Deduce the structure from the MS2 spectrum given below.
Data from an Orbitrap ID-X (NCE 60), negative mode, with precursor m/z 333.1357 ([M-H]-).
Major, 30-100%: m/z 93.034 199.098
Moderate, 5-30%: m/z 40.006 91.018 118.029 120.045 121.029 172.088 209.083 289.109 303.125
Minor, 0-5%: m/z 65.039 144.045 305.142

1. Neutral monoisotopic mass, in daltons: 334.1430
2. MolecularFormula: C19H18N4O2
3. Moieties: aniline nitrogen, benzene ring
4. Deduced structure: Cc1nnc(-c2ccc(C)cc2)nc1NCc1ccc2c(c1)OCO2
5. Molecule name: N-[(2H-1,3-BENZODIOXOL-5-YL)METHYL]-6-METHYL-3-(4-METHYLPHENYL)-1,2,4-TRIAZIN-5-AMINE
